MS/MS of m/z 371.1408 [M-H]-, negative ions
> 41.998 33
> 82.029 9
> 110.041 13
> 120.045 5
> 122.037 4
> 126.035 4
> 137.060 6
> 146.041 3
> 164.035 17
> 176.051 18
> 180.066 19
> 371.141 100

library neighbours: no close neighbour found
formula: C20H21FN2O4
fragments: 180.066 C9H10NO3-, 176.051 C10H7FNO-, 164.035 C8H6NO3-, 110.041 C6H5FN-, 41.998 CNO-
diagnostic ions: 41.998 = cyanate
smiles: COc1cc(OC)cc(C(=O)NCC2CC(=O)N(c3ccc(F)cc3)C2)c1
instrument: Orbitrap ID-X, MSn scans merged into one pseudo-MS2
collision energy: stepped or merged NCE 20/40/45/60
